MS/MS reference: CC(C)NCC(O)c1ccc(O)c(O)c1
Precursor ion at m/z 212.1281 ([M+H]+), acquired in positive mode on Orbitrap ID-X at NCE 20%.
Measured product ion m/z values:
m/e,Rel. Int.
135.0440,6
152.0704,50
194.1174,100
